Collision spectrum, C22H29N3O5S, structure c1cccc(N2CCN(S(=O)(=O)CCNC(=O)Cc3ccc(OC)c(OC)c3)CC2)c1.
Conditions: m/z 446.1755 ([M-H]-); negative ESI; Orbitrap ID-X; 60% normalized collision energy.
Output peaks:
MODERATE: 106.0655 / 120.0118
MAJOR: 63.9618 [O2S-] / 64.9697 [HO2S-]
